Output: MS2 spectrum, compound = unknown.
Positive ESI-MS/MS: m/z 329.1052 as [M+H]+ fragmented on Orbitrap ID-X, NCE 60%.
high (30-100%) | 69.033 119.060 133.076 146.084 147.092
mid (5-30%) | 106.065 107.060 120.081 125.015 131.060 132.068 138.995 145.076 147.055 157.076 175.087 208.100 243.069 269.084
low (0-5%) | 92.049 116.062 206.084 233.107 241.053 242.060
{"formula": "C18H17ClN2O2", "smiles": "CC1CC(=O)Nc2ccccc2N1C(=O)Cc1ccc(Cl)cc1"}
